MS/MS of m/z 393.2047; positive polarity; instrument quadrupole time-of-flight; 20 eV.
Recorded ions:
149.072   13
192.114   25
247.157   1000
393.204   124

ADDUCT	[M+H]+
FORMULA	C21H24N6O2
PRECURSOR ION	C21H25N6O2+
SMILES	O=C(c1[nH]nc2c1CCCC2)N1CCN(Cc2nc(-c3ccccc3)no2)CC1
